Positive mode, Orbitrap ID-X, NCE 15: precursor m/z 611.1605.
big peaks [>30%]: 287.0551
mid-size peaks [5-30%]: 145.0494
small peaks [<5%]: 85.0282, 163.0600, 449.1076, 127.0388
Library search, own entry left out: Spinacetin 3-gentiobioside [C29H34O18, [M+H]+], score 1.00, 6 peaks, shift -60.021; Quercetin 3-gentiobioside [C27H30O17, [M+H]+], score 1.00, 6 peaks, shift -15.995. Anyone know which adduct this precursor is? [M+H]+. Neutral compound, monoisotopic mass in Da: 610.1534. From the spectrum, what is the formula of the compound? C27H30O16. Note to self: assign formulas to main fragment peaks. 287.0551 C15H11O6+; 145.0494 C6H9O4+; 85.0282 C4H5O2+. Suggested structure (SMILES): O=c1c(OC2OC(COC3OC(CO)C(O)C(O)C3O)C(O)C(O)C2O)c(-c2ccc(O)cc2)oc2cc(O)cc(O)c12. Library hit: Kaempferol 3-O-gentiobioside. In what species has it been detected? Senna alata, Tribulus terrestris, Meconopsis horridula, Meconopsis grandis and others.
